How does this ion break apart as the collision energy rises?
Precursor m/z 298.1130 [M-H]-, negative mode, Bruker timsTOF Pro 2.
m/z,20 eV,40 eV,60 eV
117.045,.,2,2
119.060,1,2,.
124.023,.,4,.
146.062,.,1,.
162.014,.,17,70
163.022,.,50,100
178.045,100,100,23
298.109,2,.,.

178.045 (C8H8N3S-) is most intense at low collision energy but is overtaken by 163.022 (C7H5N3S-) at high collision energy.
{"fragments": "178.045 C8H8N3S-, 163.022 C7H5N3S-, 162.014 C7H4N3S-", "formula": "C15H17N5S", "smiles": "CCc1cc2c(NC3CCCc4cn[nH]c43)ncnc2s1"}
